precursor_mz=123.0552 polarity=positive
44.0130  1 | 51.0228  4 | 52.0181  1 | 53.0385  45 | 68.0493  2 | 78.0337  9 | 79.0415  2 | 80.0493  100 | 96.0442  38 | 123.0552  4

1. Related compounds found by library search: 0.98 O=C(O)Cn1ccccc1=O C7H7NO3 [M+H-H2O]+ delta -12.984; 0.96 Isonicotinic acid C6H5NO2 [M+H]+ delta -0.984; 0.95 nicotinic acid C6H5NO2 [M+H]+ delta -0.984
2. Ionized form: [M+H]+
3. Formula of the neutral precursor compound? C6H6N2O
4. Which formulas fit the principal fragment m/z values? 80.0493 C5H6N+; 78.0337 C5H4N+
5. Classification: Pyridinecarboxylic acids and derivatives
6. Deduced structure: NC(=O)c1cccnc1
7. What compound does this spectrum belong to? nicotinamide
8. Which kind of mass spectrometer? Orbitrap ID-X
9. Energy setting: 60% (normalized)
